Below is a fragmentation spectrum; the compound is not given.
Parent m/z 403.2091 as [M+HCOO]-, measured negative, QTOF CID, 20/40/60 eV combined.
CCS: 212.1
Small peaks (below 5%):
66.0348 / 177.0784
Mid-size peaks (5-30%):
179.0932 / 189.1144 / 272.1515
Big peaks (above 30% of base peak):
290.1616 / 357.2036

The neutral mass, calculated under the [M+HCOO]- assumption, is 403.2091 - 44.9982 = 358.2109 Da.
Formula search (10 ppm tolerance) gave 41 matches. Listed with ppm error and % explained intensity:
C18H34N2OS2 -1.0 ppm, 100%
C17H30N2O6 +1.4 ppm, 100%
C18H26N6O2 -2.3 ppm, 100%
C16H31N4O3P -6.9 ppm, 100%
C21H30N2OS +8.4 ppm, 100%
C18H26N6O2 and C17H30N2O6 explain the fragments about equally well. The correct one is C18H26N6O2 (-2.3 ppm, RDBE 9).
Given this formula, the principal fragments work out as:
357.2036 C18H25N6O2-, loss of formic acid from the adduct (CH2O2)
290.1616 C14H20N5O2-, loss of C5H7NO2
272.1515 C14H18N5O-, loss of C5H9NO3
189.1144 C10H13N4-, loss of C9H14N2O4
179.0932 C8H11N4O-, loss of C11H16N2O3
Annotated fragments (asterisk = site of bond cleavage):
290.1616 *CCC(=O)NCC1CC(O)CN1c1cc(N(C)C)ncn1
272.1515 *CCC(=O)NCC1CC(*)CN1c1cc(N(C)C)ncn1
189.1144 *C1CC(*)N(c2cc(N(C)C)ncn2)C1
179.0932 *C(O)CN(*)c1cc(N(C)C)ncn1
The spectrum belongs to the C18H26N6O2 compound C(=O)(CCn1cccc1)NCC1CC(O)CN1c1cc(N(C)C)ncn1.
